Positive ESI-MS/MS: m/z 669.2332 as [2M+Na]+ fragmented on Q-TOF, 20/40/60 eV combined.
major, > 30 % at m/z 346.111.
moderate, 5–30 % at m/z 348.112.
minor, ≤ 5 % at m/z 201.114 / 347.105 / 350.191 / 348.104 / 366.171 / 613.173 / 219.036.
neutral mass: 323.1205
formula: C17H17N5S
